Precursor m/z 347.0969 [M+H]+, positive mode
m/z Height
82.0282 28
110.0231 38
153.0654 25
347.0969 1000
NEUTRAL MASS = 346.0900
CANDIDATE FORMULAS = C13H19ClF4N2S (+0.8 ppm), C16H15FN4O2S (-1.0 ppm), C8H17ClF2N8OS (-1.8 ppm), C19H20ClO2P (+2.0 ppm), C13H21F3O3S2 (+3.5 ppm); 50 CHNOPSFCl formulas within 5 ppm
FORMULA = C16H15FN4O2S
FRAGMENTS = 110.0231 C5H4NO2+
GROUPS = amide; benzene ring; piperazine; thiazole; aryl fluoride
SMILES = C(=O)(c1cc(C)on1)N1CCN(c2nc3ccc(F)cc3s2)CC1
INSTRUMENT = Orbitrap ID-X
COLLISION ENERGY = NCE 20
